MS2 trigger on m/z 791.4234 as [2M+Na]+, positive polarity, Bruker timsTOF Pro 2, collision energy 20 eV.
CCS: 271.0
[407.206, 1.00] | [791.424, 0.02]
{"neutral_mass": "384.2161", "formula": "C21H28N4O3"}
